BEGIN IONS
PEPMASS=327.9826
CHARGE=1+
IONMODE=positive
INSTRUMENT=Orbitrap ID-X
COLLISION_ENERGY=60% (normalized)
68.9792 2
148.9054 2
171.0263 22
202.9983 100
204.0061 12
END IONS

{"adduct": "[M+H]+", "formula": "C13H14BrNS2", "rdbe": "7", "groups": "tertiary amine; benzene ring; thiophene; aryl bromide", "smiles": "CN(C)Cc1ccccc1Sc1ccc(Br)s1"}
